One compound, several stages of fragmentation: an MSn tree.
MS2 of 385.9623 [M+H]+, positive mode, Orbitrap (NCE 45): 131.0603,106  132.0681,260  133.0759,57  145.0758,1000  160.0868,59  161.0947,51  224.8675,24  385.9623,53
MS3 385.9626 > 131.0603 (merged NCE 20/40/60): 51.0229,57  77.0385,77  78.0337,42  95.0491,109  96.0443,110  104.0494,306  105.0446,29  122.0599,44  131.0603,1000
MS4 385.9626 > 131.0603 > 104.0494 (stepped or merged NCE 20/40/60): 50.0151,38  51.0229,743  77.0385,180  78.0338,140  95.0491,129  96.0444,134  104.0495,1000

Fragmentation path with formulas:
C13H13BrN3O2S2+ -(C5H6BrNO2S2)-> C8H7N2+ -(CHN)-> C7H6N+
Elemental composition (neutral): C13H12BrN3O2S2
SMILES: O=S(=O)(NCCc1c[nH]c2ncccc12)c1ccc(Br)s1
Proper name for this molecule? 5-BROMO-N-(2-{1H-PYRROLO[2,3-B]PYRIDIN-3-YL}ETHYL)THIOPHENE-2-SULFONAMIDE
